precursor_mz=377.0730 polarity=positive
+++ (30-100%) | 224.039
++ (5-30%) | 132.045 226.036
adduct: [M+H]+
formula: C18H17ClN2O3S
fragments: 224.039 C10H10NO3S+; 132.045 C8H6NO+
rdbe: 11
smiles: O=C(c1ccc(N2CCCS2(=O)=O)cc1)N1CCc2c(Cl)cccc21
instrument: Bruker timsTOF Pro 2
collision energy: 40 eV
ccs: 190.1
